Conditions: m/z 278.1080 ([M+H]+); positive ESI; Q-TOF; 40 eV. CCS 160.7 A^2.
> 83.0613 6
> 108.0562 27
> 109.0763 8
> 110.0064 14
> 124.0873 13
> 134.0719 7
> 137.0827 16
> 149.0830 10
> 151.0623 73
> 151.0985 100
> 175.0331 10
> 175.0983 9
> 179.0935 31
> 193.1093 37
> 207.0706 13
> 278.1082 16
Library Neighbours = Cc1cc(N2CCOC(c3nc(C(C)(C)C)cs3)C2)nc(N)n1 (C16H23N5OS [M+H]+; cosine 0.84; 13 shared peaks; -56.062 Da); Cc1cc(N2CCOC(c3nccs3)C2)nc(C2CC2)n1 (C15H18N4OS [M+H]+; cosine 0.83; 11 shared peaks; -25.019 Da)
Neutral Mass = 277.0997
Formula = C12H15N5OS
Fragments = 193.1093 C9H13N4O+; 179.0935 C8H11N4O+; 151.0985 C7H11N4+; 151.0623 C6H7N4O+; 108.0562 C5H6N3+
Smiles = Cc1cc(N2CCOC(c3nccs3)C2)nc(N)n1
Name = 4-methyl-6-[2-(1,3-thiazol-2-yl)morpholin-4-yl]pyrimidin-2-amine
